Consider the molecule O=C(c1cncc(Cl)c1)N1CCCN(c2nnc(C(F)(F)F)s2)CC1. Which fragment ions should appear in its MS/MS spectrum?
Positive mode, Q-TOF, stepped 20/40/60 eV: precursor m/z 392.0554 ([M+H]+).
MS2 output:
[392.0559, 772] (C14H14ClF3N5OS+)
[372.0496, 463] (C14H13ClF2N5OS+)
[197.0483, 30] (C9H10ClN2O+)
[139.9901, 1000] (C6H3ClNO+)
[111.9952, 955] (C5H3ClN+)
[76.0188, 109]
CCS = 177.9
